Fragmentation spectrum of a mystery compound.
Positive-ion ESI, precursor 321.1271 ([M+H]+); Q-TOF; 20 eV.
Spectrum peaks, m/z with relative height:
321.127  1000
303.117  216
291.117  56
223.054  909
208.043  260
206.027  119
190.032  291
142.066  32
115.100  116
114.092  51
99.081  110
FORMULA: C16H20N2O3S
SMILES: Cc1cnc2c(S(=O)(=O)NC3CCOC3(C)C)cccc2c1
